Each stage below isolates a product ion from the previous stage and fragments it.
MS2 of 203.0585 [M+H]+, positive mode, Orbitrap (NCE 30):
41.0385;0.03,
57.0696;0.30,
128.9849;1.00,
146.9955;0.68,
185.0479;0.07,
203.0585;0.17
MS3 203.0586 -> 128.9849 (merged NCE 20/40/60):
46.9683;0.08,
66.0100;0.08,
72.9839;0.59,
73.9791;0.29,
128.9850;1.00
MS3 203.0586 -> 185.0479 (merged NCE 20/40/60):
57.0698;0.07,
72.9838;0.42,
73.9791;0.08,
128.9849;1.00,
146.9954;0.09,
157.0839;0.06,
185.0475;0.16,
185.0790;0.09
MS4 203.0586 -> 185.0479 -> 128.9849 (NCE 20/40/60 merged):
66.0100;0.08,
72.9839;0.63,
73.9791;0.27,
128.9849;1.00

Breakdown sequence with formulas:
C8H12ClN2O2+ -(C4H10O)-> C4H2ClN2O+
C8H12ClN2O2+ -(H2O)-> C8H10ClN2O+ -(C4H8)-> C4H2ClN2O+
{"formula": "C8H11ClN2O2", "smiles": "c1(Cl)cn(C(C)CC)nc1C(=O)O"}
